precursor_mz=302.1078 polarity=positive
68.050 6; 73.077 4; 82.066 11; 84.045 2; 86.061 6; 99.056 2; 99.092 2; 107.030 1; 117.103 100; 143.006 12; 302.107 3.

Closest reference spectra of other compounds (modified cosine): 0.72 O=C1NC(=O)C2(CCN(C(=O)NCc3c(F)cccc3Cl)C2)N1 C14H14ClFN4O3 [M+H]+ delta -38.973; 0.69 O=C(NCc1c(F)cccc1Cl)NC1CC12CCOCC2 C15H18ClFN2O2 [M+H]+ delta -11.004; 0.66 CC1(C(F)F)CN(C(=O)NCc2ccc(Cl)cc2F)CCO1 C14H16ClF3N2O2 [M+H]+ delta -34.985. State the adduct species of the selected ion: [M+H]+. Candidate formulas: C15H21Cl2NO (+1.7 ppm), C12H22Cl2FNO2 (-2.1 ppm), C13H17ClFN3O2 (+4.0 ppm), C8H15ClF3N7 (-8.1 ppm); 37 CHNOPSFCl formulas within 10 ppm. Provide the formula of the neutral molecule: C13H17ClFN3O2. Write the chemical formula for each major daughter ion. 143.006 C7H5ClF+, 117.103 C5H13N2O+, 86.061 C4H8NO+, 82.066 C5H8N+, 68.050 C4H6N+. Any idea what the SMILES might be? CN(C(=O)NCc1c(F)cccc1Cl)C1CNCC1O. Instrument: Bruker timsTOF Pro 2. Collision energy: 20/40/60 eV combined.
